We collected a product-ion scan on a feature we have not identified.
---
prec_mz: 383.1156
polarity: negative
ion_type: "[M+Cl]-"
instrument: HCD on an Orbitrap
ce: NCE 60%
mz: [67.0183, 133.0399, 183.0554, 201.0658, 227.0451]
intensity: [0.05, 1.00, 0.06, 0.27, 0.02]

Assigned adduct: [M+Cl]-. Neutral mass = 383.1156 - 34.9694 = 348.1462 Da.
35 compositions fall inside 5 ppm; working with C21H20N2O3 (-3.4 ppm; RDBE 13).
Observed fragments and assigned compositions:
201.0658 C11H9N2O2-, loss of C10H11ClO
183.0554 C11H7N2O-, loss of C10H13ClO2
133.0399 C7H5N2O-, loss of C14H15ClO2
67.0183 C4H3O-, loss of C17H17ClN2O2
Matched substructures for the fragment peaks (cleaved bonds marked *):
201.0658 *Nc1ccccc1NC(=O)c1ccco1
67.0183 *c1ccco1
With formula C21H20N2O3, the structure that explains the spectrum is o1cccc1C(=O)Nc1ccccc1NC(=O)C(CC)c1ccccc1.
